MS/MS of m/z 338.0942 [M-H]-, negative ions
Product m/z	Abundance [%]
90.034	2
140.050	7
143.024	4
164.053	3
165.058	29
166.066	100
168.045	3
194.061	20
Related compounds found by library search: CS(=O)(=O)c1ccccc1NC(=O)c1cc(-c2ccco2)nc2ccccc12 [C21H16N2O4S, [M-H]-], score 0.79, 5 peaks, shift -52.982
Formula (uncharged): C21H13N3O2
Elemental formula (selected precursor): C21H12N3O2-
What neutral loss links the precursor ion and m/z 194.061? C8H4N2O
Annotated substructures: amide, nitrile, benzene ring, pyridine, furan
Which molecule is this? N-(2-cyanophenyl)-2-(furan-2-yl)quinoline-4-carboxamide
Structure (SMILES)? N#Cc1ccccc1NC(=O)c1cc(-c2ccco2)nc2ccccc12
MS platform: Bruker timsTOF Pro 2
Collision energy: 60 eV
Collision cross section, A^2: 181.7
